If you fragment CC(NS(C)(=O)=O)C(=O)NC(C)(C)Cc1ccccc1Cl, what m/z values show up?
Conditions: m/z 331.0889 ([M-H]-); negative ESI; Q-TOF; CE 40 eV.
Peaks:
78.986 = 21.4 [CH3O2S-], 93.996 = 8.5 [CH4NO2S-], 120.012 = 4.0 [C3H6NO2S-], 125.016 = 100.0 [C7H6Cl-], 127.087 = 27.5 [C6H11N2O-], 145.067 = 5.2, 148.006 = 5.9 [C4H6NO3S-], 205.065 = 6.1 [C7H13N2O3S-]
CCS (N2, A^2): 180.0
